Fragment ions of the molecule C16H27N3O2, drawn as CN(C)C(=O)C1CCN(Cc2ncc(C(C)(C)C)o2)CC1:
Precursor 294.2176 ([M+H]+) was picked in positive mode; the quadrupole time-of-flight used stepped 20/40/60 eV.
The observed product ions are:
```text
#1 72.045;0.128
#2 79.055;0.021
#3 80.050;0.023
#4 81.057;0.035
#5 94.066;0.052
#6 96.081;0.604
#7 124.076;0.050
#8 126.092;0.166
#9 138.092;0.077
#10 140.107;0.274
#11 169.134;1.000
#12 249.161;0.321
#13 294.219;0.774
```
Ion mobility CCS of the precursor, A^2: 176.8
